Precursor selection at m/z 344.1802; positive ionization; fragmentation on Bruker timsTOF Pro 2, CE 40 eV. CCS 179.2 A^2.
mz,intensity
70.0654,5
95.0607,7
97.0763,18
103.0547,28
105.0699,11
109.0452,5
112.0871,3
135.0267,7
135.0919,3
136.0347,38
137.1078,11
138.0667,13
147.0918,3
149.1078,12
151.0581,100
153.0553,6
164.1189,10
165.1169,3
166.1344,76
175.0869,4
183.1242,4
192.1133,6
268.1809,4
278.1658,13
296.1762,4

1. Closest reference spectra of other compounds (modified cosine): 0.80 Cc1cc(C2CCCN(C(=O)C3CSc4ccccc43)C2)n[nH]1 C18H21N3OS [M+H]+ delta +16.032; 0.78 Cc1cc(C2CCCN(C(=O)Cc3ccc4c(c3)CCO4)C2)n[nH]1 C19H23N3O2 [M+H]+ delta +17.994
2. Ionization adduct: [M+H]+
3. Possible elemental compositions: C19H25N3OS (+3.2 ppm), C16H23F2N3O3 (+6.3 ppm), C11H24ClF2N7O (+8.8 ppm), C10H24F2N7O2P (+9.3 ppm); 43 CHNOPSFCl formulas within 10 ppm
4. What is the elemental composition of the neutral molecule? C19H25N3OS
5. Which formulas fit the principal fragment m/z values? 166.1344 C9H16N3+; 151.0581 C9H11S+; 136.0347 C8H8S+
6. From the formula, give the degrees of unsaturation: 9
7. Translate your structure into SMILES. CSCC(C(=O)N1CCCC(c2cc(C)[nH]n2)C1)c1ccccc1
